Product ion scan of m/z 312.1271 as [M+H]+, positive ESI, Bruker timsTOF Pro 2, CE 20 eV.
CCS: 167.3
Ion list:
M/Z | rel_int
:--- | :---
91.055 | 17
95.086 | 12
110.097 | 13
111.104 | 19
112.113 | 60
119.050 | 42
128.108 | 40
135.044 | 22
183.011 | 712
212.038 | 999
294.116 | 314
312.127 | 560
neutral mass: 311.1191
precursor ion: C15H22NO4S+
neutral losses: H2O (water) to 294.116
formula: C15H21NO4S
name: 1-(2,3-dihydro-1-benzofuran-7-sulfonyl)-4-ethylpiperidin-4-ol
smiles: CCC1(O)CCN(S(=O)(=O)c2cccc3c2OCC3)CC1
